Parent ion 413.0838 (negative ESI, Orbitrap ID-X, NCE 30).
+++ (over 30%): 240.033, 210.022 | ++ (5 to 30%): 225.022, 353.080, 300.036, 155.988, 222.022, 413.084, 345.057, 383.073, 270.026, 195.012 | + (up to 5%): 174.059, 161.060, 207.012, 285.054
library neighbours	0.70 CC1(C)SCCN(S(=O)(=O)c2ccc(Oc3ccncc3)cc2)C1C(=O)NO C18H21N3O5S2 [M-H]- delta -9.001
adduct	[M-H]-
formula	C17H22N2O6S2
fragments	240.033 C10H10NO4S-, 225.022 C10H9O4S-, 210.022 C9H8NO3S-
class	Benzenoids > Benzene and substituted derivatives
smiles	CC1(C)SCCN(S(=O)(=O)c2ccc(OCC#CCO)cc2)C1C(=O)NO
name	Apratastat
